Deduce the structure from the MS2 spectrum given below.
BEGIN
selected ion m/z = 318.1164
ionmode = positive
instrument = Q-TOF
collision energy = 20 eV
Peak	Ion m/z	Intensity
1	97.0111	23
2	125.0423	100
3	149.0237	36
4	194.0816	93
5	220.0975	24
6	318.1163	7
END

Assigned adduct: [M+H]+. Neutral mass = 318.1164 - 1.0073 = 317.1091 Da.
Accurate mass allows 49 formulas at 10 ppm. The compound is C17H19NO3S (+1.8 ppm, 9 rings plus double bonds).
Consistent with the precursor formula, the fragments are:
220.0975 C12H14NO3+, loss of C5H6S
194.0816 C10H12NO3+, loss of C7H8S
149.0237 C8H5O3+, loss of C9H15NS
125.0423 C7H9S+, loss of C10H11NO3
97.0111 C5H5S+, loss of C12H15NO3
Fragment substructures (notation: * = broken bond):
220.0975 *C(C)N(CC)C(=O)c1cccc(C(=O)O)c1
194.0816 *N(CC)C(=O)c1cccc(C(=O)O)c1
149.0237 *C(=O)c1cccc(C(=O)O)c1
125.0423 *C(C)Cc1ccsc1
Answer: C17H19NO3S, CCN(C(=O)c1cccc(C(=O)O)c1)C(C)Cc1ccsc1
